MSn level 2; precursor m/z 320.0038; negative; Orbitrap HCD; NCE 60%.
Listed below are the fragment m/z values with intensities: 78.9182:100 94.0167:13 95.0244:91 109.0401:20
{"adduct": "[M-H]-", "formula": "C13H12BrN3O2", "fragments": "109.0401 C5H5N2O-; 95.0244 C4H3N2O-; 78.9182 Br-", "diagnostic_ions": "78.9182 = bromide", "smiles": "COc1ncc(C(=O)NCc2cccc(Br)c2)cn1", "name": "N-[(3-BROMOPHENYL)METHYL]-2-METHOXYPYRIMIDINE-5-CARBOXAMIDE"}
